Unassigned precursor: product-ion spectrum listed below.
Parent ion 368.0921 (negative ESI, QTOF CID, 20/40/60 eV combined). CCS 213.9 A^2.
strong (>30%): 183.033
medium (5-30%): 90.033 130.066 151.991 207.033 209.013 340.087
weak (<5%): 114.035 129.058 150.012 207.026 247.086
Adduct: [M-H]-
Formula: C18H16ClN5O2
Smiles: CNC(=O)c1ccc(Cl)c(NC(=O)c2cn(-c3cccc(C)c3)nn2)c1
